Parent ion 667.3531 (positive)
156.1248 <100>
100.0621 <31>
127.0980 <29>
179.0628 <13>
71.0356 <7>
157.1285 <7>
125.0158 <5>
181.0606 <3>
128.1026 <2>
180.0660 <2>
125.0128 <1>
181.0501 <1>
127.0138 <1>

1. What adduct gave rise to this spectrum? [2M+H]+
2. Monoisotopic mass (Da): 333.1720
3. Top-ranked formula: C17H24ClN5
4. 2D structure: CCCCn1nnnc1CNC1(c2ccc(Cl)cc2)CCCC1
5. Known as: N-[(1-butyl-1H-1,2,3,4-tetrazol-5-yl)methyl]-1-(4-chlorophenyl)cyclopentan-1-amine
6. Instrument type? Bruker timsTOF Pro 2
7. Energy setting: 60 eV
8. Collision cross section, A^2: 254.9
